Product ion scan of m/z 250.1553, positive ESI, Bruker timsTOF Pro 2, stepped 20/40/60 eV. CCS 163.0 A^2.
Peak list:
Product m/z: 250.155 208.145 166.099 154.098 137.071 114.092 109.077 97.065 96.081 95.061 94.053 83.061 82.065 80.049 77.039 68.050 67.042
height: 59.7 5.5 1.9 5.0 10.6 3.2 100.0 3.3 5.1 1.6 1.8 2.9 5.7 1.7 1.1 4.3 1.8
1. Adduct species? [M+H]+
2. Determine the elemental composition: C13H19N3O2
3. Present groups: amide, alcohol, piperidine, pyrazole
4. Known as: rac-1-[(1R,6R)-1-hydroxy-3-azabicyclo[4.1.0]heptan-3-yl]-2-(1-methyl-1H-pyrazol-4-yl)propan-1-one
5. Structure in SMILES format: CC(C(=O)N1CCC2CC2(O)C1)c1cnn(C)c1
